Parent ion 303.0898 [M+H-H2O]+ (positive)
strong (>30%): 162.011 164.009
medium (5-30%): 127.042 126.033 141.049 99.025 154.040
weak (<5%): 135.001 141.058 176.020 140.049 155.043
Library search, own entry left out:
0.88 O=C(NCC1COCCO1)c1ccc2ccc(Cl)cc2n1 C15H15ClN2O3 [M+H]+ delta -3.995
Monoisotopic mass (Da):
320.0928
MolecularFormula:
C16H17ClN2O3
Which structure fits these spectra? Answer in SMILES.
COC1CC(CO)N(C(=O)c2ccc3ccc(Cl)cc3n2)C1
Instrument:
Bruker timsTOF Pro 2
Collision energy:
60 eV
Collision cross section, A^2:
165.7
